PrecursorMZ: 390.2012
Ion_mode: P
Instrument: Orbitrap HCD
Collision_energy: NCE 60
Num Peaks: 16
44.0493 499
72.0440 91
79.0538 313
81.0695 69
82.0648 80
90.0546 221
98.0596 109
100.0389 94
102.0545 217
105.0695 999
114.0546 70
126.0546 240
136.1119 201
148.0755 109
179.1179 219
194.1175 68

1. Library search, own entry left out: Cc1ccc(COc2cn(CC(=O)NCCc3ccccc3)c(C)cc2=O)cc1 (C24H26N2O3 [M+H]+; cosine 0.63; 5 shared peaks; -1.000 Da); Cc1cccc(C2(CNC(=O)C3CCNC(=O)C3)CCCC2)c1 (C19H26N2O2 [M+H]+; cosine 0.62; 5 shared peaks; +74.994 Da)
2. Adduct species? [M+H]+
3. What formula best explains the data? C20H27N3O5
4. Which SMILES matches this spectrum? COc1cccc(NC(=O)N2C3CCC2CC2(C3)CN(C)C(=O)CO2)c1OC
